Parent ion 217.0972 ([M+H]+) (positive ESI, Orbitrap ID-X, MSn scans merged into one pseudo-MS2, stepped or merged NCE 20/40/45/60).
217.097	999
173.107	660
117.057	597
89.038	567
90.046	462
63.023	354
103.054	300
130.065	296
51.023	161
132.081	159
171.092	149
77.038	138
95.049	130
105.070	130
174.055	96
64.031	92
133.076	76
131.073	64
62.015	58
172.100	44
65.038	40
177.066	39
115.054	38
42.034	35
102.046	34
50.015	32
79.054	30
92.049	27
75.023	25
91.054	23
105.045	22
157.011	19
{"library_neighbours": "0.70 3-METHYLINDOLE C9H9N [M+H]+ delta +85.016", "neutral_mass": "216.0899", "formula": "C12H12N2O2", "smiles": "Cc1cc(C)n(-c2ccc(C(=O)O)cc2)n1"}
